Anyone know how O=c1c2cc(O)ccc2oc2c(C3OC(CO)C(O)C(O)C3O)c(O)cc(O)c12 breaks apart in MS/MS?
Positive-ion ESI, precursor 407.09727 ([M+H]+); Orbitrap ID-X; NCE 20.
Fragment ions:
245.04540 5
257.04495 100
269.04437 7
287.05591 86
311.05551 52
323.05554 10
335.05478 6
341.06598 11
353.06613 9
371.07712 12
